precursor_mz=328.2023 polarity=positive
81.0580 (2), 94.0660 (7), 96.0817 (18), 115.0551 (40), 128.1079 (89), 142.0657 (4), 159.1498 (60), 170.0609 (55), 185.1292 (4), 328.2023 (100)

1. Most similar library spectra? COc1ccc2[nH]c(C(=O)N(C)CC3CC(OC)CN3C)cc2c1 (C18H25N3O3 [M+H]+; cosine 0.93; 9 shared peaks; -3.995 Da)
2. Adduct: [M+H]+
3. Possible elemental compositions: C19H25N3O2 (+1.1 ppm), C9H23F2N9O2 (+2.3 ppm), C14H26ClN7 (+3.7 ppm), C11H30ClN7S (-6.6 ppm); 27 CHNOPSFCl formulas within 10 ppm
4. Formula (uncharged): C19H25N3O2
5. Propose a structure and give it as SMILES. c1cccc(-c2ccc(C(=O)N(C)CC3CC(OC)CN3C)[nH]2)c1
6. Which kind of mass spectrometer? Bruker timsTOF Pro 2
7. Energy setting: stepped 20/40/60 eV
8. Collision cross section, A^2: 181.6
